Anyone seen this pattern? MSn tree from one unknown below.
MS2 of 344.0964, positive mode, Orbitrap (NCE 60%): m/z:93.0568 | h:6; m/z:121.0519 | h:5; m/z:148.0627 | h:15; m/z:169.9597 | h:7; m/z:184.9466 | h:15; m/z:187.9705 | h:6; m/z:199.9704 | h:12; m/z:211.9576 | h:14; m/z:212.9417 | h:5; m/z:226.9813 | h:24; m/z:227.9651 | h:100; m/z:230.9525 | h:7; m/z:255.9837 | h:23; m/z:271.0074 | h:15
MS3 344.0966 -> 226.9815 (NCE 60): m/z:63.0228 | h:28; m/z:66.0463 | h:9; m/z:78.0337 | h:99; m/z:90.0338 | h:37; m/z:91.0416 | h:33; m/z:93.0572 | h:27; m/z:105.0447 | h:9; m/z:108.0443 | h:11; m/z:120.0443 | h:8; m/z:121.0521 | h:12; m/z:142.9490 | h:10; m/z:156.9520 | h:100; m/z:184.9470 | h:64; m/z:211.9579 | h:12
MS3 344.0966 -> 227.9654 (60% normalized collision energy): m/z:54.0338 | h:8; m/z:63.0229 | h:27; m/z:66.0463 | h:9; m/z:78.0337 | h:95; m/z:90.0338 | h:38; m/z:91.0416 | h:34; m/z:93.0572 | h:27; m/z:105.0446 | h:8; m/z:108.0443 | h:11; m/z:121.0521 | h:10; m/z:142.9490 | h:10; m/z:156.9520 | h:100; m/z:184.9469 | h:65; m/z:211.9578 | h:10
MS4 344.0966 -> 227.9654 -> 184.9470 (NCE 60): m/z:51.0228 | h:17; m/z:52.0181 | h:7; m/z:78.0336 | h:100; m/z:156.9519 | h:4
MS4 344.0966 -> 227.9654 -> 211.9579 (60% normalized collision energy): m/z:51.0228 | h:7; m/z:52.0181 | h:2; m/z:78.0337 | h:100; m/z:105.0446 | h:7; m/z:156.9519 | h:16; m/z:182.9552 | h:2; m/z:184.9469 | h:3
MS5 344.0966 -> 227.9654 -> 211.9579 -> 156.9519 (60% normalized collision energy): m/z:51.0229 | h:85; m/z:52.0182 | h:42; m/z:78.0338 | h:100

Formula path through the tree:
C14H23BrN3O2+ -(C6H15NO)-> C8H8BrN2O+
C14H23BrN3O2+ -(C6H16N2)-> C8H7BrNO2+ -(C2H3O)-> C6H4BrNO+
Which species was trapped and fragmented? [M+H]+
What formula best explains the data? C14H22BrN3O2
Any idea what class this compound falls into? Benzenoids > Phenol ethers > Aminophenyl ethers
Proposed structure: O(C)c1cc(N)c(Br)cc1C(=O)NCCN(CC)CC
Best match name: bromopride
